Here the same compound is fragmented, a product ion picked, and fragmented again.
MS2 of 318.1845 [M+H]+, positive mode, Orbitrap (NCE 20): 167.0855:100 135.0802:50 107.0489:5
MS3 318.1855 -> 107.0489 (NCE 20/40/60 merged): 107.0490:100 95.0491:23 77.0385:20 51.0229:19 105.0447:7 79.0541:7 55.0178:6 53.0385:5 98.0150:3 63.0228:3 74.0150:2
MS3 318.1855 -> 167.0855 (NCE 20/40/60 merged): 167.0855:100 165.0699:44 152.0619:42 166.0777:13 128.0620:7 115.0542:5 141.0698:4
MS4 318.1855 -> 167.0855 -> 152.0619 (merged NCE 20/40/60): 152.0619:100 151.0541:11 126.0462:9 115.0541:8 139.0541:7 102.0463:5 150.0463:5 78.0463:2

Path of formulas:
C22H24NO+ -(C15H17N)-> C7H7O+
C22H24NO+ -(C9H13NO)-> C13H11+ -(CH3)-> C12H8+
Candidate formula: C22H23NO. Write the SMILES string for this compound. CCOc1ccc(CNC(c2ccccc2)c2ccccc2)cc1.
